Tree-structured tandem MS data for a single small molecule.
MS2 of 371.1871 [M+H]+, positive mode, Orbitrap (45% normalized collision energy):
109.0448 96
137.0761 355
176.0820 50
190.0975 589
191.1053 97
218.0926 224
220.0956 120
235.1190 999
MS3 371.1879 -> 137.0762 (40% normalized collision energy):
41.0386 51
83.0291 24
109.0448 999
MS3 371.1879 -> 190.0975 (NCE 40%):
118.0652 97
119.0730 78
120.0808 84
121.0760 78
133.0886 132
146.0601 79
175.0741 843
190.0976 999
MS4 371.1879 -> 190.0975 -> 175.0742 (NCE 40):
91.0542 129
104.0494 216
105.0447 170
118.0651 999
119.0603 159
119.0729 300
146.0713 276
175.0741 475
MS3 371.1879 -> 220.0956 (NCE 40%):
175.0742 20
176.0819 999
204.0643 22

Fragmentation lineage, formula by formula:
C20H24FN4O2+ -(C11H14N4O2)-> C9H10F+
C20H24FN4O2+ -(C10H12FNO)-> C10H12N3O+ -(CH3)-> C9H9N3O+
C20H24FN4O2+ -(C10H12F)-> C10H12N4O2+
Proposed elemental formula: C20H23FN4O2. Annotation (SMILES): Cc1nc2c(c(C)c1CC(=O)NC(C)(C)c1ccc(F)cc1)c(=O)[nH]n2C.
